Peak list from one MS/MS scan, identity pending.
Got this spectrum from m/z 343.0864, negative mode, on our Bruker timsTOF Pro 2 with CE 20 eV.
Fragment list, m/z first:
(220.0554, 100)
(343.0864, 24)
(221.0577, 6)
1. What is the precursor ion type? [M-H]-
2. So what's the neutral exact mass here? 344.0943
3. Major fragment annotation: 220.0554 C10H10N3OS-
4. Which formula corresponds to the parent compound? C16H16N4O3S
5. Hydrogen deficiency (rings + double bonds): 11
6. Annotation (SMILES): COc1cccc(Cc2nnc(NC(=O)NCc3ccco3)s2)c1
